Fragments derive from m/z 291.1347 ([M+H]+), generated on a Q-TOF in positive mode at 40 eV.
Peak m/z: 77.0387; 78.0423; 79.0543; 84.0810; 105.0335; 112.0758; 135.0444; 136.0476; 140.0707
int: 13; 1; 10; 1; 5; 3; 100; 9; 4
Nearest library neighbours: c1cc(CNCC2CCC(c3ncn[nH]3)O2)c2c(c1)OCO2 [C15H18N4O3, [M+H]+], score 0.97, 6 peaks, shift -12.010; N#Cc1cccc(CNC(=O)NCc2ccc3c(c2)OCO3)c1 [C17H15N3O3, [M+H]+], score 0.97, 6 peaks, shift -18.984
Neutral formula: C15H18N2O4
Annotate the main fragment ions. 140.0707 C7H10NO2+, 135.0444 C8H7O2+, 105.0335 C7H5O+, 79.0543 C6H7+, 77.0387 C6H5+
What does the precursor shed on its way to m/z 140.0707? C8H9NO2
Motif-indicating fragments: 77.0387 = phenyl
Identify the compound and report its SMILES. CN1CCC(C(=O)NCc2cccc3c2OCO3)CC1=O
